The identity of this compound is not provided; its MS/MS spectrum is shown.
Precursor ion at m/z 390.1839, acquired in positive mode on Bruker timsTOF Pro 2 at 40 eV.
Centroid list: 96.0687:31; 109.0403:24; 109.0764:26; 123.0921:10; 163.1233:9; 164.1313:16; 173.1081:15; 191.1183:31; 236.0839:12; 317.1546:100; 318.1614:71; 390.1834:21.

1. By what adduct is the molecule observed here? [M+H]+
2. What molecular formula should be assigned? C20H24FN3O4
3. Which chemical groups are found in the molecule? carboxylic acid; amide; benzene ring; pyrazole; aryl fluoride
4. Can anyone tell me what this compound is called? 2-[4-(3-cyclohexyl-1-methyl-1H-pyrazole-4-amido)-2-fluorophenoxy]propanoic acid
5. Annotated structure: c1(OC(C)C(=O)O)ccc(NC(=O)c2cn(C)nc2C2CCCCC2)cc1F
